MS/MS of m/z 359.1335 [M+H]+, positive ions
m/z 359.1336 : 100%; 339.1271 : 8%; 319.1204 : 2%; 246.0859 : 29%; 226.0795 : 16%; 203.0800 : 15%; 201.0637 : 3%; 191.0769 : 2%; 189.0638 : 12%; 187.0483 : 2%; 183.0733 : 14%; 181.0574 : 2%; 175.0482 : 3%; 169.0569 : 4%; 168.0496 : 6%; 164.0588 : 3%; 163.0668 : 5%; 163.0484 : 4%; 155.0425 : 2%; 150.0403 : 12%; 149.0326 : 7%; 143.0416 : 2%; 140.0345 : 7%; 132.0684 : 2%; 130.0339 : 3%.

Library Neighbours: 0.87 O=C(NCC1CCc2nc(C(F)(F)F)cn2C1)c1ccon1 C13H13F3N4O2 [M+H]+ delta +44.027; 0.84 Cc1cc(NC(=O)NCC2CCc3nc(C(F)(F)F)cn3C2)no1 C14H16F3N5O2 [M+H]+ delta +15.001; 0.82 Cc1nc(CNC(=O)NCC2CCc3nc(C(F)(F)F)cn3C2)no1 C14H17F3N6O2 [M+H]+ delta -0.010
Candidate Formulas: C18H25ClFO2P (-0.7 ppm), C13H22F3N2O4P (-2.0 ppm), C15H17F3N4O3 (+2.6 ppm), C9H19F5N4O5 (-3.7 ppm), C12H21F3N4O3S (-6.8 ppm); 88 CHNOPSFCl formulas within 10 ppm
Formula: C15H17F3N4O3
Fragments: 246.0859 C10H11F3N3O+; 203.0800 C9H10F3N2+; 183.0733 C9H9F2N2+
Smiles: COCc1cc(C(=O)NCC2CCc3nc(C(F)(F)F)cn3C2)no1
Instrument: Bruker timsTOF Pro 2
Collision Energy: 20/40/60 eV combined
Ccs: 176.4
